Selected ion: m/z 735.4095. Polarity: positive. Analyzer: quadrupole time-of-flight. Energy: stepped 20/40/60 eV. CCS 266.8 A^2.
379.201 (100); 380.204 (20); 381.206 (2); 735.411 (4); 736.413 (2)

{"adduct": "[2M+Na]+", "formula": "C21H28N2O3", "precursor_ion": "C42H56N4NaO6+"}
